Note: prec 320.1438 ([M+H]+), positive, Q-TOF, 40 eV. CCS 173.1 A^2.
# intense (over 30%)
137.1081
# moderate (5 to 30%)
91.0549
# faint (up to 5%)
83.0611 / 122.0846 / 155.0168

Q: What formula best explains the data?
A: C16H21N3O2S
Q: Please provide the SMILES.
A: C1(C)(C)CN(S(=O)(=O)c2cccc(C)c2)C1c1nccn1C
